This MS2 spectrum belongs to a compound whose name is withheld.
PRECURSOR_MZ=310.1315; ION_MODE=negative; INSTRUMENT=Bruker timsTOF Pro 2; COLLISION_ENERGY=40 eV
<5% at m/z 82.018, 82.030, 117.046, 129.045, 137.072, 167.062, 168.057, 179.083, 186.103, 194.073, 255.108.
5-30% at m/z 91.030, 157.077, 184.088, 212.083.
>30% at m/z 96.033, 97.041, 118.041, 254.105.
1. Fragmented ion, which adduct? [M-H]-
2. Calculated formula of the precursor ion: C16H16N5O2-
3. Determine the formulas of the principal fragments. 254.105 C13H12N5O-; 212.083 C12H10N3O-; 184.088 C11H10N3-; 157.077 C10H9N2-; 118.041 C6H4N3-; 97.041 C4H5N2O-; 91.030 C5H3N2-
4. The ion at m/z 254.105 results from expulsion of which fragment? C3H4O
5. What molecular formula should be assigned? C16H17N5O2
6. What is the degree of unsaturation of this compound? 11
7. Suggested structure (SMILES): Cc1cc(NC(=O)C2CCN(c3ccc(C#N)cn3)CC2)no1
